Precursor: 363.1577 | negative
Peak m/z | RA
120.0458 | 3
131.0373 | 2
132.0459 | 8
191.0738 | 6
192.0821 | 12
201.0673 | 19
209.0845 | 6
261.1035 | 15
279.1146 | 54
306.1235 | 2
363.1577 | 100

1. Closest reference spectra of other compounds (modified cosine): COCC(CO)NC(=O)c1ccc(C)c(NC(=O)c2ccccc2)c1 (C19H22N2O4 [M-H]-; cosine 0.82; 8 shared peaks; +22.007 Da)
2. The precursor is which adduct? [M-H]-
3. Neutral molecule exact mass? 364.1648
4. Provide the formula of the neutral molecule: C19H20N6O2
5. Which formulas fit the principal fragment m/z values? 279.1146 C17H15N2O2-, 261.1035 C17H13N2O-, 201.0673 C11H9N2O2-, 192.0821 C14H10N-, 132.0459 C8H6NO-
6. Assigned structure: Cc1ccc(C(=O)NC(C)c2nnnn2C)cc1NC(=O)c1ccccc1
7. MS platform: Bruker timsTOF Pro 2
8. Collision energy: stepped 20/40/60 eV
9. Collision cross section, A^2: 191.5
